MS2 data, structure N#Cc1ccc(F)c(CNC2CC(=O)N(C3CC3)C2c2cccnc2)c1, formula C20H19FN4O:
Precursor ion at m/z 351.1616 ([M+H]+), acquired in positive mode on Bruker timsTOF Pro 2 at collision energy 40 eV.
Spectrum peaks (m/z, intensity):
mzs = [92.050, 94.066, 106.066, 107.072, 117.058, 120.069, 120.082, 130.066, 132.082, 134.041, 147.093, 149.108, 159.093, 173.109, 201.103, 203.063, 252.094];
intensities = [24, 15, 5, 4, 7, 4, 7, 5, 20, 100, 3, 46, 8, 5, 3, 57, 12];
